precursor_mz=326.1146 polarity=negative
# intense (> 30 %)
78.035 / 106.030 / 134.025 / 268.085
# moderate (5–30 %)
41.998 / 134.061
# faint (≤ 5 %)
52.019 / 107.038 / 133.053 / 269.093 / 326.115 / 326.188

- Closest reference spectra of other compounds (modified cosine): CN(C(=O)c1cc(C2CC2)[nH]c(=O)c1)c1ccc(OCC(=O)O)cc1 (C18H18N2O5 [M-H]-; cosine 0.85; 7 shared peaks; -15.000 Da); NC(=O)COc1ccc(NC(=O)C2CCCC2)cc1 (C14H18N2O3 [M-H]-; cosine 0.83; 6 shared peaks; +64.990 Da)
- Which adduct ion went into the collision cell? [M-H]-
- Formulas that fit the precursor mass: C17H17N3O4 (-0.1 ppm), C10H17N9O2S (-2.2 ppm), C10H14FN9O3 (+4.6 ppm), C20H16F3N (-4.9 ppm); 25 CHNOPSFCl formulas within 5 ppm
- Elemental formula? C17H17N3O4
- Determine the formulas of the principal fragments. 268.085 C15H12N2O3-, 134.061 C8H8NO-, 134.025 C7H4NO2-, 133.053 C8H7NO-, 106.030 C6H4NO-, 78.035 C5H4N-, 41.998 CNO-
- Which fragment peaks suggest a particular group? 41.998 = cyanate
- Candidate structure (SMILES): c1(OCC(N)=O)ccc(NC(=O)c2cc(C3CC3)[nH]c(=O)c2)cc1
- Proposed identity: N-[4-(carbamoylmethoxy)phenyl]-6-cyclopropyl-2-oxo-1,2-dihydropyridine-4-carboxamide
- MS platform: Orbitrap ID-X, MSn scans merged into one pseudo-MS2
- Collision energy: stepped or merged NCE 20/30/40/45/60
